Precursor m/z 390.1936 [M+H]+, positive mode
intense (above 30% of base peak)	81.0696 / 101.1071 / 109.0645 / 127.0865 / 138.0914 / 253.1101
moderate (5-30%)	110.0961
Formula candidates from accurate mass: C21H28ClN3O2 (-1.8 ppm), C22H23N5O2 (+3.0 ppm), C14H28ClN9S (-3.5 ppm); 38 CHNOPSFCl formulas within 5 ppm
Write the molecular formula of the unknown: C21H28ClN3O2
Interpreted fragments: 253.1101 C13H18ClN2O+, 138.0914 C8H12NO+, 127.0865 C6H11N2O+, 110.0961 C7H12N+, 109.0645 C7H9O+, 101.1071 C5H13N2+, 81.0696 C6H9+
Propose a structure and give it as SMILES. CC1CN(C(=O)C2CC23CCNCC3)CCN1C(=O)Cc1cccc(Cl)c1
Which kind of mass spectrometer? Orbitrap ID-X
Energy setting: NCE 45%
